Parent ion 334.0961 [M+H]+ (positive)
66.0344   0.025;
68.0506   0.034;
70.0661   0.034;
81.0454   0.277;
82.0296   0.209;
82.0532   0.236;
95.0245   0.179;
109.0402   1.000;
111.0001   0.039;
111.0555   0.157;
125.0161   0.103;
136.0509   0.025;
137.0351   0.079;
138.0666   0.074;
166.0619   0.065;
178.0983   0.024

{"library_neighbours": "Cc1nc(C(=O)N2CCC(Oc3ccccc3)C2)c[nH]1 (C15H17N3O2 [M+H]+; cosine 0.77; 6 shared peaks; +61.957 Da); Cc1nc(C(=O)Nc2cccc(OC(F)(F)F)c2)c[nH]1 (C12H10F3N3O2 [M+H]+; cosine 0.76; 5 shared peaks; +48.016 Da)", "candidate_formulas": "C13H19NO7S (+1.8 ppm), C16H16ClN3O3 (+2.4 ppm), C22H11N3O (-4.2 ppm), C11H22ClFNO5P (-6.0 ppm), C9H12F5N5O3 (+8.4 ppm); 76 CHNOPSFCl formulas within 10 ppm", "formula": "C16H16ClN3O3", "smiles": "COc1nccc(C(=O)N2CCC(Oc3cccc(Cl)c3)C2)n1", "instrument": "Bruker timsTOF Pro 2", "collision_energy": "60 eV", "ccs": "173.4"}
